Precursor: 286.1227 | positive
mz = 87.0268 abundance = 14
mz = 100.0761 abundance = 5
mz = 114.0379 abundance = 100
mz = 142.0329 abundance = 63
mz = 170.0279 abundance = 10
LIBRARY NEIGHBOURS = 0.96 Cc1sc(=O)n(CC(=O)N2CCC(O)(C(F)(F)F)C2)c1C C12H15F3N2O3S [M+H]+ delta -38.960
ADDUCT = [M+H]+
FORMULA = C12H19N3O3S
RDBE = 5
SMILES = Cc1sc(=O)n(CC(=O)NCCC(=O)N(C)C)c1C
INSTRUMENT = Bruker timsTOF Pro 2
COLLISION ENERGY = 40 eV
CCS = 164.1
